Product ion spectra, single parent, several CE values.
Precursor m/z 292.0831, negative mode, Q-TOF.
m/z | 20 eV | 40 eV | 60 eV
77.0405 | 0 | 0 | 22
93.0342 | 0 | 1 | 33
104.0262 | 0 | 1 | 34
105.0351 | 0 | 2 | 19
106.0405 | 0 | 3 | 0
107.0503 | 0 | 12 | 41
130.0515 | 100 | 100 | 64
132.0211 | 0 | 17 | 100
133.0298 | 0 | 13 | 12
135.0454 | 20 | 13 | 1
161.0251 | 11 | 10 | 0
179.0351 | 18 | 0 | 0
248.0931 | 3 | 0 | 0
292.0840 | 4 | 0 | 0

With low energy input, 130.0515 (C5H8NO3-) is the prominent product ion; with high energy input, 132.0211 (C8H4O2-) is.
1. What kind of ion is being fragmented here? [M-H]-
2. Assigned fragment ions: 161.0251 C9H5O3-; 135.0454 C8H7O2-; 133.0298 C8H5O2-; 132.0211 C8H4O2-; 130.0515 C5H8NO3-; 107.0503 C7H7O-; 105.0351 C7H5O-; 104.0262 C7H4O-
3. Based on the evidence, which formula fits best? C14H15NO6
4. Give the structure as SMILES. O=C(O)C1COCCN1C(=O)Cc1ccc2c(c1)OCO2
